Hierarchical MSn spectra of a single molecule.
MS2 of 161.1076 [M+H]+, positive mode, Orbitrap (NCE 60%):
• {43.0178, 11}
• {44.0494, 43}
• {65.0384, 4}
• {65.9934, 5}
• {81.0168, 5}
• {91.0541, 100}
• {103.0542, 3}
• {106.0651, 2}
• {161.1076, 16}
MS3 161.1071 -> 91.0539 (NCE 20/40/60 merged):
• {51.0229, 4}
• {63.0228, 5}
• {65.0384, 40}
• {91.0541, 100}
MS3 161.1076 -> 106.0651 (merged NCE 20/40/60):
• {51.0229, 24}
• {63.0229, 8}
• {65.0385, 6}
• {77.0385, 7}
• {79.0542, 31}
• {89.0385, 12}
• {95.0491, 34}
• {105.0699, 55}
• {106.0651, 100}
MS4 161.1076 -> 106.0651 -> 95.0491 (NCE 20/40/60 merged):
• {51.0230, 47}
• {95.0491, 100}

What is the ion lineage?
C10H13N2+ -(C3H6N2)-> C7H7+
C10H13N2+ -(C3H5N)-> C7H8N+
Question: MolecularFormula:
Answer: C10H12N2
Question: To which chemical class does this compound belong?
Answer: Benzenoids / Benzene and substituted derivatives
Question: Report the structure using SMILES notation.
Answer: C(C1=NCCN1)c1ccccc1
